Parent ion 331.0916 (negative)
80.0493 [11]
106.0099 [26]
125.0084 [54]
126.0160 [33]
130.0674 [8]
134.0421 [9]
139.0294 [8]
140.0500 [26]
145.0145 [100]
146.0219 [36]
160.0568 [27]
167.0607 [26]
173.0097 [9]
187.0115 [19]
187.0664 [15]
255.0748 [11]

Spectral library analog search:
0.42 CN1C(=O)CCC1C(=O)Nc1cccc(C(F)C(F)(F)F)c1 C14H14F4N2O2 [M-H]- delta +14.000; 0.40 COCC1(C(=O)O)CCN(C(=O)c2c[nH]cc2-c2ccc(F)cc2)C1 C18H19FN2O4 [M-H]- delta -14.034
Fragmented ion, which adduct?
[M-H]-
Give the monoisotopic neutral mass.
332.0984
Molecular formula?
C14H15F3N2O4
Write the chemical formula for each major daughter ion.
146.0219 C6H3F3N-, 145.0145 C6H2F3N-, 126.0160 C6H2F2N-, 125.0084 C6HF2N-, 106.0099 C6HFN-
SMILES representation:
COCC1(C(=O)O)CCCN1C(=O)c1ccc(C(F)(F)F)cn1
Q: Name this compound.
2-(methoxymethyl)-1-[5-(trifluoromethyl)pyridine-2-carbonyl]pyrrolidine-2-carboxylic acid
Which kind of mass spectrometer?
Bruker timsTOF Pro 2
Collision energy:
60 eV
Collision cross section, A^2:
168.7
